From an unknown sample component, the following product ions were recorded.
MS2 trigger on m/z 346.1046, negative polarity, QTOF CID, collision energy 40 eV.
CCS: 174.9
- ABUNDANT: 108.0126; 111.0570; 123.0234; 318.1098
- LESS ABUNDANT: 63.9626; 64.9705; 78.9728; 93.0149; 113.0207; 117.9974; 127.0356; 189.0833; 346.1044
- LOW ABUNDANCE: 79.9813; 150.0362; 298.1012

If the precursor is [M-H]-, then M = 346.1046 + 1.0073 = 347.1119 Da.
Mass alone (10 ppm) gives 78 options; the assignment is C14H19F2N3O3S, error +1.0 ppm, RDBE 6.
Sub-formulas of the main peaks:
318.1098 C13H18F2N3O2S-, loss of carbon monoxide (CO)
189.0833 C11H10FN2-, loss of C3H8FNO3S
123.0234 C2H7N2O2S-, loss of C12H11F2NO
113.0207 C6H3F2-, loss of C8H15N3O3S
108.0126 C2H6NO2S-, loss of C12H12F2N2O
78.9728 HNO2S-, loss of C14H17F2N2O
64.9705 HO2S-, loss of C14H17F2N3O
We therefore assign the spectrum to CN(C)S(=O)(=O)NC1CCCN(Cc2ccc(F)cc2F)C1=O, a compound of formula C14H19F2N3O3S.
Stereochemistry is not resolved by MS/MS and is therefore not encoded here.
